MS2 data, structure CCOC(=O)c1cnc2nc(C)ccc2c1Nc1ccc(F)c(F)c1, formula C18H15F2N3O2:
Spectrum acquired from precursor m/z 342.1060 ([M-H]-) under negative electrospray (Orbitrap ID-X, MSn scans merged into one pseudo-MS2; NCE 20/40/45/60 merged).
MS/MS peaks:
<peaks>
mz 158.072 intens 20
mz 250.078 intens 19
mz 252.038 intens 6
mz 267.061 intens 7
mz 268.069 intens 100
mz 270.085 intens 85
mz 296.064 intens 29
mz 342.106 intens 26
</peaks>
